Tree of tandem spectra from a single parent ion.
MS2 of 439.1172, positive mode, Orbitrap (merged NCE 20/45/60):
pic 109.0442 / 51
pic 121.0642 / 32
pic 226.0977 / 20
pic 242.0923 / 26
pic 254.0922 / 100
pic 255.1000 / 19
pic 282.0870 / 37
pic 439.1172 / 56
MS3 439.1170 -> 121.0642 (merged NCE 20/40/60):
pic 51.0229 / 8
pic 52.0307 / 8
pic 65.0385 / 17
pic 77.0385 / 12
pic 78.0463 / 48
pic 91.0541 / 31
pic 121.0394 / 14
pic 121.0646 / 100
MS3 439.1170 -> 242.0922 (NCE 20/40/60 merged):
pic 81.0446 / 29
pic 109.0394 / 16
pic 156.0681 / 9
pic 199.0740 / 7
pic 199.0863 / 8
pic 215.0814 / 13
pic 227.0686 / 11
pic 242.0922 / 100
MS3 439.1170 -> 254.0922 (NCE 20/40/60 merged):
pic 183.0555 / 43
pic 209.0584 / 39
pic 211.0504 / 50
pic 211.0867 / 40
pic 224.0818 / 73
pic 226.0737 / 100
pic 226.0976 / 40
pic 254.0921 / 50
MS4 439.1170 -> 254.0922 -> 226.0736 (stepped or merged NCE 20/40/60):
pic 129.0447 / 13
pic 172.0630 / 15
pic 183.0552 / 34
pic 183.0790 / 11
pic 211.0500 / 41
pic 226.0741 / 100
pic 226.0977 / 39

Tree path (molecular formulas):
C22H20ClN4O4+ -(C9H8ClNO2)-> C13H12N3O2+
C22H20ClN4O4+ -(C8H8ClNO2)-> C14H12N3O2+ -(CH2N)-> C13H10N2O2+
{"adduct": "[M+H]+", "formula": "C22H19ClN4O4", "smiles": "COc1ccc(-c2cc3c(=O)n(CC(=O)Nc4cc(Cl)ccc4OC)ccn3n2)cc1"}
